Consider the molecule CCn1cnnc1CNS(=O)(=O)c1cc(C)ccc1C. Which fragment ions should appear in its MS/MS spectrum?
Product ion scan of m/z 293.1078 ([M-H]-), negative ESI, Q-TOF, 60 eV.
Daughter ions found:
strong (>30%): 184.042 78.973 69.047
medium (5-30%): 184.050 120.083 97.052 63.962
weak (<5%): 105.070
Collision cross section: 169.8
